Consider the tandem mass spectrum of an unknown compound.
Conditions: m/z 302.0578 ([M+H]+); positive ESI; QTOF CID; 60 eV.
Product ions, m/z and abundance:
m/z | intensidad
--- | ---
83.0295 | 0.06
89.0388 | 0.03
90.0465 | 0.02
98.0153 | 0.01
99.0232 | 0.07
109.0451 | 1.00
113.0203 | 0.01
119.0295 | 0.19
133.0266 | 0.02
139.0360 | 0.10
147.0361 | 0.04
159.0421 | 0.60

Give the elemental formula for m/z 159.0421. C8H6F3+
What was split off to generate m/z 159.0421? C4H5N3OS
Predicted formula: C12H10F3N3OS
How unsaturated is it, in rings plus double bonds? 8
Detected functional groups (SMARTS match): amide, benzene ring, trifluoromethyl
Suggested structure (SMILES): FC(F)(F)c1cccc(CN(C)C(=O)c2cnsn2)c1
